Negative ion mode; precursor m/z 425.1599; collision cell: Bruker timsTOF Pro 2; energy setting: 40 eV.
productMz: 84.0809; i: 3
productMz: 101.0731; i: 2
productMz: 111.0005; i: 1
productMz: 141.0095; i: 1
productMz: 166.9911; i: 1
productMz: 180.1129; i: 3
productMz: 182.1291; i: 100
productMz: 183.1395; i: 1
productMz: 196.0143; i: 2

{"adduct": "[M+HCOO]-", "candidate_formulas": "C18H25ClN4O3 (+0.5 ppm), C11H21F5N6O3 (+5.7 ppm), C9H26F2N8O2S2 (+7.6 ppm), C19H23ClF2N4 (+9.9 ppm), C14H28F4N2OS2 (+9.9 ppm); 97 CHNOPSFCl formulas within 10 ppm", "formula": "C18H25ClN4O3", "smiles": "COc1ccc(Cl)cc1CNC(=O)N1CCC2C(C1)NC(=O)N2C(C)C"}
